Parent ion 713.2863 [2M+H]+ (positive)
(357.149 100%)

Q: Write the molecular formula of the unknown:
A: C16H24N2O5S
Q: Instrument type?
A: Bruker timsTOF Pro 2
Q: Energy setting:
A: 20 eV
Q: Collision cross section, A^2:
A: 256.2
